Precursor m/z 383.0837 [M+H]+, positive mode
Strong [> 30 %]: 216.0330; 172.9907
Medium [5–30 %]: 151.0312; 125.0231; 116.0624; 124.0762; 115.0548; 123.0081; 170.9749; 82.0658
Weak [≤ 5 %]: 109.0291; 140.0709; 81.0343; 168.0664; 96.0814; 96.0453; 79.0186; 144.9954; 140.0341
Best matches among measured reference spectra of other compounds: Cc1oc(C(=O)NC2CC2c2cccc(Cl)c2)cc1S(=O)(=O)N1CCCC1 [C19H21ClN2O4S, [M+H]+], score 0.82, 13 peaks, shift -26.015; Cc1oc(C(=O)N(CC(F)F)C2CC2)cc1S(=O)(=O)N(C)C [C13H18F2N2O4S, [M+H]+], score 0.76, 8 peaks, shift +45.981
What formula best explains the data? C17H19ClN2O4S
What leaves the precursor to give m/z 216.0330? C9H10ClN
What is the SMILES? Cc1oc(C(=O)NC2CC2c2cccc(Cl)c2)cc1S(=O)(=O)N(C)C
Instrument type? Bruker timsTOF Pro 2
Collision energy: 40 eV
CCS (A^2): 199.5
